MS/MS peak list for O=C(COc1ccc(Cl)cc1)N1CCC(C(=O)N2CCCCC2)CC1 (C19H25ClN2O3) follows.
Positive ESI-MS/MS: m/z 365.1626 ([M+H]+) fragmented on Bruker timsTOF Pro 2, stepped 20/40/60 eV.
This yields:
TALL (> 30 %): 86.097; 152.072; 365.163 | MEDIUM (5–30 %): 84.081; 94.066; 111.001; 141.011; 237.160
